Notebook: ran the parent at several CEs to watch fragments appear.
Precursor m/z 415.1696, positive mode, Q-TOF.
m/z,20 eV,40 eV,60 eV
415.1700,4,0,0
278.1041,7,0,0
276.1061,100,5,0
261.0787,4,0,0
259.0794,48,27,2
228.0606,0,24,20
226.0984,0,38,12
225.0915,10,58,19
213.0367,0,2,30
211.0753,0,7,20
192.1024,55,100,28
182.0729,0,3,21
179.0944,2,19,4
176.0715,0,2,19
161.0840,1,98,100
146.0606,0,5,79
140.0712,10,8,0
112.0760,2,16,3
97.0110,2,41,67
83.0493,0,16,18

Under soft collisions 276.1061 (C15H18NO2S+) leads; under hard collisions 161.0840 (C10H11NO+) leads.
1. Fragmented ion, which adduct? [M+H]+
2. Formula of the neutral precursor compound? C22H26N2O4S
3. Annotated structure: COc1cc2c(cc1OC)C(c1cccs1)N(C(=O)CNC(=O)C1CCC1)CC2
